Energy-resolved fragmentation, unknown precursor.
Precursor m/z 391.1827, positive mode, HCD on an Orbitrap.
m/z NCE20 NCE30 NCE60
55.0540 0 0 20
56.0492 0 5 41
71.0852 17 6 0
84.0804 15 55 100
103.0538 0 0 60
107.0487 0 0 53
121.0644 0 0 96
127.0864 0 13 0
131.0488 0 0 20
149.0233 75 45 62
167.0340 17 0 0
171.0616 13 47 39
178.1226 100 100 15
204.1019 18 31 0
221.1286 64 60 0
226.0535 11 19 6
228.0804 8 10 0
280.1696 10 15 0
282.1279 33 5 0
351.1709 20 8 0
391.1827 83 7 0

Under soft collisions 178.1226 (C11H16NO+) leads; under hard collisions 84.0804 (C5H10N+) leads.
Question: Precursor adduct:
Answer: [M+H]+
Question: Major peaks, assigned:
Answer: 351.1709 C21H23N2O3+; 221.1286 C12H17N2O2+; 204.1019 C12H14NO2+; 178.1226 C11H16NO+; 171.0616 C9H9F2O+; 131.0488 C9H7O+; 127.0864 C6H11N2O+; 121.0644 C8H9O+
Question: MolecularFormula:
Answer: C21H24F2N2O3
Question: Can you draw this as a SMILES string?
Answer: CC(NC(=O)N1CCC(c2ccc(O)cc2)CC1)c1cccc(OC(F)F)c1
